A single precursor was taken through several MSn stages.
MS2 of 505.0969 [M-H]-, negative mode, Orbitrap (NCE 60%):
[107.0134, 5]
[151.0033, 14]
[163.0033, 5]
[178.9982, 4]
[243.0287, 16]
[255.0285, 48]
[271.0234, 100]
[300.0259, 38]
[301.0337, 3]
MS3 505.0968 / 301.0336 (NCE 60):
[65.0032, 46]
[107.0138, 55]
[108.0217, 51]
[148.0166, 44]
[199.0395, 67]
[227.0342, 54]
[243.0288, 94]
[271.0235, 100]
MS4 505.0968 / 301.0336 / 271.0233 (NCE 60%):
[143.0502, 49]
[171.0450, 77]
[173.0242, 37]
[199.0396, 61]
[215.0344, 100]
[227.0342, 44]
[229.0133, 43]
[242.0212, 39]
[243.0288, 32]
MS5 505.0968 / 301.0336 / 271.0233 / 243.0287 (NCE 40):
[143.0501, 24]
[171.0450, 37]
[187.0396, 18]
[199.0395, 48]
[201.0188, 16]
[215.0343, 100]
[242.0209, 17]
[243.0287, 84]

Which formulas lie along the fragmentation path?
C23H21O13-, minus C8H12O6 gives C15H9O7-, minus CH2O gives C14H7O6-, minus CO gives C13H7O5-
1. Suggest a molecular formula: C23H22O13
2. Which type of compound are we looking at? Phenylpropanoids and polyketides > Flavonoids > Flavonoid glycosides
3. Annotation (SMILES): CC(=O)OCC1OC(Oc2c(-c3ccc(O)c(O)c3)oc3cc(O)cc(O)c3c2=O)C(O)C(O)C1O
